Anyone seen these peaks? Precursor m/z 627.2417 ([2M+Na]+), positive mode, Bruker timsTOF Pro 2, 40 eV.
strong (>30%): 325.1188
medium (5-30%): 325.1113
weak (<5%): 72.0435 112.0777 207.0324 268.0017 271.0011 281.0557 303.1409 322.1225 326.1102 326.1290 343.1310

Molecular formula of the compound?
C16H18N2O4
Give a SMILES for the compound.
CN(C)C(=O)Oc1ccc2ccc(OC(=O)N(C)C)cc2c1
